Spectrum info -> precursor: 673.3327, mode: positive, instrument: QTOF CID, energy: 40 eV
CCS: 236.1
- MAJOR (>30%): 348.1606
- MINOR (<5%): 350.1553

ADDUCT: [2M+Na]+
NEUTRAL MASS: 325.1712
FORMULA: C17H27NO3S
